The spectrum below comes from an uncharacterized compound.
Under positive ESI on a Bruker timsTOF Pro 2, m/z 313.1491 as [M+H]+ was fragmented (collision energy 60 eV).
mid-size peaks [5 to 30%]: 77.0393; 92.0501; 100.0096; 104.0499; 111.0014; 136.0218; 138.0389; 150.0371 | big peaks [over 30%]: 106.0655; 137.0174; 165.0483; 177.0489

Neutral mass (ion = [M+H]+): 313.1491 - 1.0073 = 312.1418 Da.
31 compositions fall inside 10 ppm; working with C17H20N4S (+3.1 ppm; RDBE 10).
Subformula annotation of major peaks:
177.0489 C9H9N2S+, loss of C8H12N2
165.0483 C8H9N2S+, loss of C9H12N2
137.0174 C6H5N2S+, loss of C11H16N2
106.0655 C7H8N+, loss of C10H13N3S
104.0499 C7H6N+, loss of C10H15N3S
92.0501 C6H6N+, loss of C11H15N3S
77.0393 C6H5+, loss of C11H16N4S
Substructure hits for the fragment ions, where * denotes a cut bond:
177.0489 *Cc1c(C2CC2)nc2sccn12
165.0483 *c1c(C2CC2)nc2sccn12
137.0174 *Cc1c(*)nc2sccn12
106.0655 *CCc1ccncc1
The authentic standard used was ({6-cyclopropylimidazo[2,1-b][1,3]thiazol-5-yl}methyl)(methyl)[2-(pyridin-4-yl)ethyl]amine, C17H20N4S, SMILES n1c(C2CC2)c(CN(C)CCc2ccncc2)n2ccsc12.
